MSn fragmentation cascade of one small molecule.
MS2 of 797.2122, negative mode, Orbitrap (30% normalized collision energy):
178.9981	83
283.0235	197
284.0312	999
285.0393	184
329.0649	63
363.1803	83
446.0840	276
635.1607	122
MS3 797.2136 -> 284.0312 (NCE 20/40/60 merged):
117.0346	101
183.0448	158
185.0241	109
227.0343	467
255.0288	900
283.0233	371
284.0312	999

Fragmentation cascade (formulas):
C35H41O21- -(C20H33O15)-> C15H8O6-
ADDUCT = [M-H]-
FORMULA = C35H42O21
CLASS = Flavonoid glycosides
SMILES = CC(=O)OCC1OC(Oc2c(-c3ccc(O)cc3)oc3cc(OC4OC(CO)C(O)C(O)C4O)cc(O)c3c2=O)C(OC2OC(C)C(O)C(O)C2O)C(O)C1O
